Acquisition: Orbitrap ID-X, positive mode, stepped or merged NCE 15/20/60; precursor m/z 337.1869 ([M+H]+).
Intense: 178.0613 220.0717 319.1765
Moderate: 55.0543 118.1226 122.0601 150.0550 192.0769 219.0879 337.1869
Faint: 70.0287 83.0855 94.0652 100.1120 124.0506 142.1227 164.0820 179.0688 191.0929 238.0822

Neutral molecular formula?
C16H24N4O4
Report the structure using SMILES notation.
CCC(C)C(CO)NC(=O)CCc1c(C)[nH]c2cc(=O)[nH]n2c1=O
